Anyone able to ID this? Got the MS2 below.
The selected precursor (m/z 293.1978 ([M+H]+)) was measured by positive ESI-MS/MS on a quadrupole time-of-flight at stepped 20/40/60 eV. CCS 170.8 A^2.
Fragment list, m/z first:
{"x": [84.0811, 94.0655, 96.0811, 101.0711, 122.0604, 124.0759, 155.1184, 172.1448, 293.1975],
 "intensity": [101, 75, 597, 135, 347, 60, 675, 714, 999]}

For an [M+H]+ ion, the uncharged species has mass 293.1978 - 1.0073 = 292.1905 Da.
10 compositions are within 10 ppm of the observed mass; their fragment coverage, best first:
C15H24N4O2 +2.0 ppm, 100%
C10H25ClN8 +5.0 ppm, 95%
C8H24N10S -0.3 ppm, 87%
C8H21FN10O +7.3 ppm, 87%
Formula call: C15H24N4O2 | +2.0 ppm | RDBE 6
So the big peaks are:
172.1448 C8H18N3O+, loss of C7H7NO
155.1184 C8H15N2O+, loss of C7H10N2O
124.0759 C7H10NO+, loss of C8H15N3O
122.0604 C7H8NO+, loss of C8H17N3O
101.0711 C4H9N2O+, loss of C11H16N2O
96.0811 C6H10N+, loss of C9H15N3O2
94.0655 C6H8N+, loss of C9H17N3O2
84.0811 C5H10N+, loss of C10H15N3O2; tetrahydropyridinium (piperidine type)
The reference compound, CNC(=O)CN1CCC(NCc2nc(C)ccc2O)CC1, has the formula C15H24N4O2.
